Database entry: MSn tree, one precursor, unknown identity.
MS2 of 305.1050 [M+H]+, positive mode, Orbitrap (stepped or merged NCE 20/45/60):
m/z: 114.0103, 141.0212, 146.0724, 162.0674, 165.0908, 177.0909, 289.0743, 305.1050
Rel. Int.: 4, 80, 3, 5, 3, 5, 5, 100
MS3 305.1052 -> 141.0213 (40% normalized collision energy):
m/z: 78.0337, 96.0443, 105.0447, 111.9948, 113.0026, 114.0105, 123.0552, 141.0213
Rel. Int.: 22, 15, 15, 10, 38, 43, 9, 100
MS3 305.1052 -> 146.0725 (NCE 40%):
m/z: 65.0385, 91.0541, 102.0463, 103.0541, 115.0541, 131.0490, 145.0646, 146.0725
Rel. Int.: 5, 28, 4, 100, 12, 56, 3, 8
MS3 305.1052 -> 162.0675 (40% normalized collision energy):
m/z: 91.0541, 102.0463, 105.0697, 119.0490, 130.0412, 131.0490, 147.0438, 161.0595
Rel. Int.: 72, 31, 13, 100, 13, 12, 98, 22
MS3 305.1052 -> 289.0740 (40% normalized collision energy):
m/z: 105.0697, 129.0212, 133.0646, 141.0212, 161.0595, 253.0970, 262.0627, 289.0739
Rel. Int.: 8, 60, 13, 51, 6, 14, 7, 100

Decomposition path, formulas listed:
C16H18ClN2O2+ -(C10H12O2)-> C6H6ClN2+
C16H18ClN2O2+ -(CH4)-> C15H14ClN2O2+
1. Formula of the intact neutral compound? C16H17ClN2O2
2. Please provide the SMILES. COc1cc2c(cc1OC)CN(c1ccncc1Cl)CC2
